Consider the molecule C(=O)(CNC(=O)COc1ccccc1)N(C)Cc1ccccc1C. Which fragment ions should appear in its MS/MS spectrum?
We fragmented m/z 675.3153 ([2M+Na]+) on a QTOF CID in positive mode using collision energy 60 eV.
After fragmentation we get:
m/e  Abundance
241.0956  10
349.1522  100
